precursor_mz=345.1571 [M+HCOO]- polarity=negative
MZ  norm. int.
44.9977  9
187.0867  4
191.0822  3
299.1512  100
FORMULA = C16H20N4O2
SMILES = COc1cccc(N2CCN(C(=O)c3[nH]ncc3C)CC2)c1
INSTRUMENT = Orbitrap ID-X
COLLISION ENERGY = NCE 20%
